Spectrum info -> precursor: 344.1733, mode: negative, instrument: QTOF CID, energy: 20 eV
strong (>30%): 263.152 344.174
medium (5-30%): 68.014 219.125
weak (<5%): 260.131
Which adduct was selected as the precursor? [M-H]-. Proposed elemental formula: C17H23N5O3. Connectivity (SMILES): CC1Cc2c(C(=O)N3CCN(Cc4ccon4)CC3)n[nH]c2C(C)O1.
